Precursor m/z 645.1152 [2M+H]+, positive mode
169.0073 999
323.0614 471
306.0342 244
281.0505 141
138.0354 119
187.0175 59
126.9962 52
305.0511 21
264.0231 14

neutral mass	322.0536
formula	C13H11FN4O3S
fragments	306.0342 C13H9FN3O3S+, 281.0505 C11H10FN4O2S+, 138.0354 C7H5FNO+, 126.9962 C4H3N2OS+
groups	amide, benzene ring, thiazole, aryl fluoride
smiles	CC(=O)Nc1nc(C(=O)Nc2ccc(F)c(C(N)=O)c2)cs1
instrument	Bruker timsTOF Pro 2
collision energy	40 eV
ccs	232.8
